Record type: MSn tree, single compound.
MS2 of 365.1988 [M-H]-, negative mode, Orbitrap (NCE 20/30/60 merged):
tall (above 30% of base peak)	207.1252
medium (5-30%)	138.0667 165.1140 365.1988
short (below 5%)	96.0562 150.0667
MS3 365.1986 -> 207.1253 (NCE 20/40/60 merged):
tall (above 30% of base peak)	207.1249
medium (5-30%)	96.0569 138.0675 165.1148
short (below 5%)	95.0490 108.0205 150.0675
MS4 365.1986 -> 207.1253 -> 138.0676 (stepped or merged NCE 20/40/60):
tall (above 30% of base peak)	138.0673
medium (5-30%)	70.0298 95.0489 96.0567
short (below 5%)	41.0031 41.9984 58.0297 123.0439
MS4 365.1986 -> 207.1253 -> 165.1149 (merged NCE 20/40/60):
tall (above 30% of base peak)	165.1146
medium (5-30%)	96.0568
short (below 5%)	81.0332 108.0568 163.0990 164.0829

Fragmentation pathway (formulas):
C21H25N4O2- -(C11H10O)-> C10H15N4O- -(C4H7N)-> C6H8N3O-
C21H25N4O2- -(C11H10O)-> C10H15N4O- -(C2H2O)-> C8H13N4-
Formula	C21H26N4O2
Smiles	CC(=O)Nc1cn[nH]c1C1CCCN(C(=O)C2CCCc3ccccc32)C1
